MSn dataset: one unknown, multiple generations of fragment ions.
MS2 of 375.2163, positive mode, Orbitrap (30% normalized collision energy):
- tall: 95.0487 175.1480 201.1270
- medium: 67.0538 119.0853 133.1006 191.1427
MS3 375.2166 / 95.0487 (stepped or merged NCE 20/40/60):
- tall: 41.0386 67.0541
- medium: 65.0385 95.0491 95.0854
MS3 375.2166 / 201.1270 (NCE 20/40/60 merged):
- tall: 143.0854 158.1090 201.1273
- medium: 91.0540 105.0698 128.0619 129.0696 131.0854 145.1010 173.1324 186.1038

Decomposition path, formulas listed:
C22H31O5+, minus C16H24O4 gives C6H7O+
C22H31O5+, minus C8H14O4 gives C14H17O+
- Which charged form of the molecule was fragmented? [M+H-2H2O]+
- Proposed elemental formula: C22H34O7
- Compound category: Lipids and lipid-like molecules > Prenol lipids
- Biosynthetic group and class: Terpenoids > Diterpenoids
- In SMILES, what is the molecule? O(C(C)=O)C1C(O)C2(C)OC(C)(C=C)CC(=O)C2(O)C2(C)C(O)CCC(C)(C)C12
- Chemical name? Isoforskolin
